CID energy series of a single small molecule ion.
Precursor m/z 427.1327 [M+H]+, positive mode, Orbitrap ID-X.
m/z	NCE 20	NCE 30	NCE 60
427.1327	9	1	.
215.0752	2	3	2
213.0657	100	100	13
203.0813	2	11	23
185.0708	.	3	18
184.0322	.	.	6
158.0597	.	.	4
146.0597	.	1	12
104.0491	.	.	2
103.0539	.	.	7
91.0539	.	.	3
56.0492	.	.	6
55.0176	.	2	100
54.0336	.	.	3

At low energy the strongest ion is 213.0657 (C12H9N2O2+), but at high energy 55.0176 (C3H3O+) outgrows it.
Based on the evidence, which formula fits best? C22H20ClFN4O2
Propose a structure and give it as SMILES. C1CN(C(=O)Cn2cnc(-c3ccccc3)cc2=O)CCN1c1ccc(F)c(Cl)c1
